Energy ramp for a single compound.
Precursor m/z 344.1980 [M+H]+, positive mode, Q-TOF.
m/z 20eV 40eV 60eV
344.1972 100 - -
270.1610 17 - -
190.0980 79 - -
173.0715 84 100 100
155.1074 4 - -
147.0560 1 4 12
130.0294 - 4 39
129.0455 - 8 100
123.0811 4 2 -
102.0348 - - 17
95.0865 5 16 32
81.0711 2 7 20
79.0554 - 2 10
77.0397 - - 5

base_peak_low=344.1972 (C19H26N3O3+); base_peak_high=173.0715 (C10H9N2O+)
- Assign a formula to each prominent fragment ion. 270.1610 C16H20N3O+; 190.0980 C10H12N3O+; 173.0715 C10H9N2O+; 147.0560 C8H7N2O+; 130.0294 C8H4NO+; 129.0455 C8H5N2+; 95.0865 C7H11+; 81.0711 C6H9+
- Predicted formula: C19H25N3O3
- Connectivity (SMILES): COC(=O)CC1(NCCn2cnc3ccccc3c2=O)CCCCC1
